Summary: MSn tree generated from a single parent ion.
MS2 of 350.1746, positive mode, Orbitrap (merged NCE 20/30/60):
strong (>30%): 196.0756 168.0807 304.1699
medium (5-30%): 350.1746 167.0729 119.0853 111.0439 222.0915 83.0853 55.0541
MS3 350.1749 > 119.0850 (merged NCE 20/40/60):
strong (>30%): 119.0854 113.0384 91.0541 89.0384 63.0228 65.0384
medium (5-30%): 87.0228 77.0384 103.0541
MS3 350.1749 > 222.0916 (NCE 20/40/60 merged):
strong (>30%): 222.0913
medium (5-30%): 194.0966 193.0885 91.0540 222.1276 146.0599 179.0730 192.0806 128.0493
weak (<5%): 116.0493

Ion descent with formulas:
C22H24NO3+ -(C13H13NO3)-> C9H11+
C22H24NO3+ -(C7H12O2)-> C15H12NO+
{"adduct": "[M+H]+", "formula": "C22H23NO3", "smiles": "N(C(=O)C12CCC(C)(C(=O)O1)C2(C)C)(c1ccccc1)c1ccccc1", "name": "4,7,7-trimethyl-3-oxo-N,N-diphenyl-2-oxabicyclo[2.2.1]heptane-1-carboxamide"}
